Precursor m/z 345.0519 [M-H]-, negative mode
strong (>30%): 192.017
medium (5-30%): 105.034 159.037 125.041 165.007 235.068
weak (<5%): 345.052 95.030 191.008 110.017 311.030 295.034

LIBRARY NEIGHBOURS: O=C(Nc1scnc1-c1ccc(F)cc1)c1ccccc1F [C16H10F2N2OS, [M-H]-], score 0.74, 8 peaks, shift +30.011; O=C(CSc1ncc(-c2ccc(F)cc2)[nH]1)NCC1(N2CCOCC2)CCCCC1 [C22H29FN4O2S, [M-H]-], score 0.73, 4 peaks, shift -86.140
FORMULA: C17H12F2N2O2S
RDBE: 12
SMILES: COc1ccc(C(=O)Nc2scnc2-c2ccc(F)cc2)c(F)c1
INSTRUMENT: Bruker timsTOF Pro 2
COLLISION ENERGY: 40 eV
CCS: 176.6
